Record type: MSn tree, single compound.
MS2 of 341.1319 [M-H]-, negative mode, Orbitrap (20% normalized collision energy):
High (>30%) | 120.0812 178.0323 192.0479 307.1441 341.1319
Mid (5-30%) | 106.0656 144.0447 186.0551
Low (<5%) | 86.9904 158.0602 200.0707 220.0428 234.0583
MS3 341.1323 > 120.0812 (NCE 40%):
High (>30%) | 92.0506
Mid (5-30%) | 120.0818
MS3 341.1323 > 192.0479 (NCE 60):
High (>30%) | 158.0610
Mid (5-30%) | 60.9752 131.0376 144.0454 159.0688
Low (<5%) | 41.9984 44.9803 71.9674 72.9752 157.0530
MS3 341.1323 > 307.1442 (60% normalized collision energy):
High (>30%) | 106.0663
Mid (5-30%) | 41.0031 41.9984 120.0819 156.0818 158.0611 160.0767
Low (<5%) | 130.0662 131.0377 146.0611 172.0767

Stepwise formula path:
C19H21N2O2S- -(C11H11NO2S)-> C8H10N-
C19H21N2O2S- -(C9H11NO)-> C10H10NOS-
C19H21N2O2S- -(H2S)-> C19H19N2O2-
Which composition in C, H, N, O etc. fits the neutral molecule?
C19H22N2O2S
Candidate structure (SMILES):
c1cc(NC(=O)CSCC(=O)Nc2ccccc2CC)ccc1C
